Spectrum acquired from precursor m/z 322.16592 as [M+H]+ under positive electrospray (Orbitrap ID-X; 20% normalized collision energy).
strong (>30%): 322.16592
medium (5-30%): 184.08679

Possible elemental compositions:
C18H27NS2 (+0.5 ppm), C18H19N5O (-1.0 ppm), C15H28FNOS2 (-3.1 ppm), C17H23NO5 (+3.2 ppm); 12 CHNOPSFCl formulas within 5 ppm
Composition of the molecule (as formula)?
C18H19N5O
Anyone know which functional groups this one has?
methoxy, benzene ring, pyrazole, pyrimidine
Annotated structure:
n1c(N2CC(OC)(c3ccnn3C)C2)ccnc1-c1ccccc1
